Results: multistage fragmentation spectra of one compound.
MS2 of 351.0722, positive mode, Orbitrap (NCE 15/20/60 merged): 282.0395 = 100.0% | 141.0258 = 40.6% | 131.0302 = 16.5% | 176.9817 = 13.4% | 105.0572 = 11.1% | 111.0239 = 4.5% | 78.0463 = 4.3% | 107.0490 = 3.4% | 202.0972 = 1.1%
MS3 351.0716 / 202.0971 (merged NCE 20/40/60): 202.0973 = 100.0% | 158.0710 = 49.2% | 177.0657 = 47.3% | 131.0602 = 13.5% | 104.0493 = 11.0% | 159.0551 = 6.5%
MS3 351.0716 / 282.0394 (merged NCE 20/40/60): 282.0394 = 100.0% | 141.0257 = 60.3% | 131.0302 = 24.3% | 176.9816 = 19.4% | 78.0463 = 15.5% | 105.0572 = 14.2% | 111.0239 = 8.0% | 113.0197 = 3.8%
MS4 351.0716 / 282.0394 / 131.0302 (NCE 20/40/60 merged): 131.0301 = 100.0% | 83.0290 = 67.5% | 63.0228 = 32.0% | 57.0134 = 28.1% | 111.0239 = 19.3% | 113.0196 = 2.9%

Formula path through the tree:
C15H13F2N4O2S+, minus C2H3N3 gives C13H10F2NO2S+
Adduct	[M+H]+
Formula	C15H12F2N4O2S
Name	3,5-DIFLUORO-N-{4-[(1H-1,2,4-TRIAZOL-1-YL)METHYL]PHENYL}BENZENE-1-SULFONAMIDE
Smiles	O=S(=O)(Nc1ccc(Cn2cncn2)cc1)c1cc(F)cc(F)c1
